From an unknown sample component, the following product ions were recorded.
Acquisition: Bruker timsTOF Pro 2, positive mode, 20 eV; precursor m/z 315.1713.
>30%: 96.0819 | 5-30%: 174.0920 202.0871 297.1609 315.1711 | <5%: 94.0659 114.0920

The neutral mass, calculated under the [M+H]+ assumption, is 315.1713 - 1.0073 = 314.1640 Da.
We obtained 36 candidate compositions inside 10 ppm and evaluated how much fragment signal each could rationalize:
C11H22N8OS +0.9 ppm, 29%
C10H24ClFN6O2 +2.2 ppm, 24%
C9H24FN6O3P +2.8 ppm, 35%
C18H22N2O3 +3.1 ppm, 33%
C8H20F2N8O3 +4.4 ppm, 33%
Tie-break: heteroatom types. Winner C18H22N2O3 (+3.1 ppm, RDBE 9); runner-up C9H24FN6O3P needs more element kinds.
My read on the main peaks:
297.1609 C18H21N2O2+, loss of water (H2O)
202.0871 C12H12NO2+, loss of C6H11NO
174.0920 C11H12NO+, loss of C7H11NO2
96.0819 C6H10N+, loss of C12H13NO3
Record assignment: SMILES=O=C(Cc1cccc(N2CCCC2=O)c1)N1CC(O)C2(CC2)C1; formula=C18H22N2O3
